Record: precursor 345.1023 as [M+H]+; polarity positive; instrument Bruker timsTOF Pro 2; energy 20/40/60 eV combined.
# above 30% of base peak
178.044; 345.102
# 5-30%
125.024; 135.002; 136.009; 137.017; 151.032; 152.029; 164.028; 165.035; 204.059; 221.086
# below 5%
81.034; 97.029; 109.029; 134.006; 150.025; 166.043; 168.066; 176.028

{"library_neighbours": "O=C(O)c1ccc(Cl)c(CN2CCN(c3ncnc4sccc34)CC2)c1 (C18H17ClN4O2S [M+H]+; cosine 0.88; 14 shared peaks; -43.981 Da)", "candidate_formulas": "C16H16N4O3S (+2.1 ppm), C15H21ClN2O3S (-3.2 ppm), C16H16F4N2S (-5.8 ppm), C9H18F5N2O4P (+7.5 ppm), C16H13FN4O4 (+8.5 ppm); 95 CHNOPSFCl formulas within 10 ppm", "formula": "C16H16N4O3S", "smiles": "o1ccc(CN2CCN(c3ncnc4ccsc34)CC2)c1C(=O)O", "name": "3-[(4-{thieno[3,2-d]pyrimidin-4-yl}piperazin-1-yl)methyl]furan-2-carboxylic acid"}
